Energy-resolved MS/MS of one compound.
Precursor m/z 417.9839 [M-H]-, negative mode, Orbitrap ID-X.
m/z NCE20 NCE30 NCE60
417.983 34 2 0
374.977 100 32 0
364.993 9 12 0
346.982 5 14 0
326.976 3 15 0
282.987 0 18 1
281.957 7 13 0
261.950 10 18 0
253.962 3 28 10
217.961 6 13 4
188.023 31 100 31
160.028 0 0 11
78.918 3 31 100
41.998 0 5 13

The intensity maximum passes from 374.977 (C16H9BrFN2O3-) at low energy to 78.918 (Br-) at high energy.
What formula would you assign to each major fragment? 374.977 C16H9BrFN2O3-, 346.982 C15H9BrFN2O2-, 326.976 C15H8BrN2O2-, 282.987 C14H8BrN2-, 281.957 C11H6BrFNO2-, 261.950 C11H5BrNO2-, 253.962 C10H6BrFNO-, 188.023 C9H4N2O3-
Write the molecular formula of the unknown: C17H11BrFN3O4
Can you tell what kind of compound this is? Benzene and substituted derivatives / Halobenzenes
SMILES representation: C1(=O)NC(=O)CC12C(=O)N(Cc1ccc(Br)cc1F)C(=O)c1cccn12
Proposed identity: Ranirestat
